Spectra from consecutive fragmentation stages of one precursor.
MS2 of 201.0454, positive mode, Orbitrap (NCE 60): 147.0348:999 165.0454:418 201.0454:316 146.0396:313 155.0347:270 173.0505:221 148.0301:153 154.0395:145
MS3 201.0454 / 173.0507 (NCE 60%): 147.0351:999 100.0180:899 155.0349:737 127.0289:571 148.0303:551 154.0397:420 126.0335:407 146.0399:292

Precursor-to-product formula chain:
C11H6FN2O+, minus CO gives C10H6FN2+
So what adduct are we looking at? [M+H-H2O]+. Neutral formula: C11H7FN2O2. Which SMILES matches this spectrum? O=C(O)c1c(F)cccc1-c1ncccn1.
